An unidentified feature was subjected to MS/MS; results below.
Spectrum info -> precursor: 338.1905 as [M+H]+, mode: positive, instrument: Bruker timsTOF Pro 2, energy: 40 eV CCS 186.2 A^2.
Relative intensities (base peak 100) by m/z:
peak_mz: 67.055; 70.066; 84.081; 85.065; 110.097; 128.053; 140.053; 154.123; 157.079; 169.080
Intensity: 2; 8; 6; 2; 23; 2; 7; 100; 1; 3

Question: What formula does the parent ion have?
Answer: C17H28N3O2S+
Question: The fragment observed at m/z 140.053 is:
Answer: C7H10NS+
Question: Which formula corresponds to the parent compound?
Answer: C17H27N3O2S
Question: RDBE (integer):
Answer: 6
Question: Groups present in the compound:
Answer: amide, tertiary amine, pyrrolidine, thiazole
Question: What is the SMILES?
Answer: CCc1cnc(CCNC(=O)C2CCCN2C2CCOCC2)s1
